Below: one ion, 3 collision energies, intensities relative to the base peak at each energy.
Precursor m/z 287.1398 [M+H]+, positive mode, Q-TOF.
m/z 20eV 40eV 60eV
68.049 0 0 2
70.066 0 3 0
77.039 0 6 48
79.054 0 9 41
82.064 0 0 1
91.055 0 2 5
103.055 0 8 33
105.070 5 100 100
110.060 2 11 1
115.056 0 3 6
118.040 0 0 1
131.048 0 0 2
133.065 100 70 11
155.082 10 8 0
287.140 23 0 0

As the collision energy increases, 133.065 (C9H9O+) gives way to 105.070 (C8H9+) as the dominant ion.
Top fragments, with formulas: 133.065 C9H9O+, 110.060 C6H8NO+, 105.070 C8H9+, 103.055 C8H7+, 79.054 C6H7+, 77.039 C6H5+. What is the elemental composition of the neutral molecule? C16H18N2O3. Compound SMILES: Cc1noc(C)c1CC(=O)NC1CCOc2ccccc21.
